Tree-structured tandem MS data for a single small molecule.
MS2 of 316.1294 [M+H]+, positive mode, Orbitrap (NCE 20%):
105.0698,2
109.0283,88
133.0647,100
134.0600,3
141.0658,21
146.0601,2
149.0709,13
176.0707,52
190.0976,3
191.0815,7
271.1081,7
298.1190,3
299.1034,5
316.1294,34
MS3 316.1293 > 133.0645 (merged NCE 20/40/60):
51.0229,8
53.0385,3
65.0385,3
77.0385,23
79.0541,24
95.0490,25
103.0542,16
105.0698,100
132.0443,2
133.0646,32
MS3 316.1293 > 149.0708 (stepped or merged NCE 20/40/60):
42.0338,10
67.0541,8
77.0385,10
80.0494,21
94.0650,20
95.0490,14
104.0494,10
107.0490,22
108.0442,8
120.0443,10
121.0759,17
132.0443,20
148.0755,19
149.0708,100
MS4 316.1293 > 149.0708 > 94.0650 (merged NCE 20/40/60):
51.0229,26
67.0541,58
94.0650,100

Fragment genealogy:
C16H18N3O4+ -(C7H9N3O3)-> C9H9O+
C16H18N3O4+ -(C8H9NO3)-> C8H9N2O+ -(C2HNO)-> C6H8N+
1. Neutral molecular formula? C16H17N3O4
2. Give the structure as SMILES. CC(=NNC(=O)c1ccoc1C)c1ccccc1OCC(N)=O
